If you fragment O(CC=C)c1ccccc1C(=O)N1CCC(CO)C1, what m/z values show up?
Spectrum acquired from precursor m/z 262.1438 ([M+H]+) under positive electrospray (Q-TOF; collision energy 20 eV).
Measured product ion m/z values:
Mass: 84.0817 85.0656 100.0765 102.0920 105.0703 121.0290 128.0711 133.0291 133.0652 142.1233 161.0601 190.0869 221.1048 262.1448
rel. int.: 37 46 28 181 25 36 594 91 87 50 1000 97 68 338
label: [C5H10N+] [C5H9O+] [C5H10NO+] [C5H12NO+] [C8H9+] [C7H5O2+] [C6H10NO2+] [C8H5O2+] [C9H9O+] - [C10H9O2+] [C11H12NO2+] [C12H15NO3+] [C15H20NO3+]
